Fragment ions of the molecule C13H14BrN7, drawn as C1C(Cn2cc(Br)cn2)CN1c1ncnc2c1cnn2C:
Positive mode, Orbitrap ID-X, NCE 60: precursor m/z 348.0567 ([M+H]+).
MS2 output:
m/z (Th);I(rel);annotation
70.0651;0.11;C4H8N+
93.0573;0.05;C6H7N+
119.0603;0.16;C7H7N2+
120.0682;0.07;C7H8N2+
133.0509;0.10;C6H5N4+
151.0614;0.03;
158.9553;0.10;C4H4BrN2+
162.0774;0.85;C7H8N5+
174.0775;0.03;C8H8N5+
187.0854;0.07;C9H9N5+
198.9866;0.14;C7H8BrN2+
202.1088;1.00;C10H12N5+
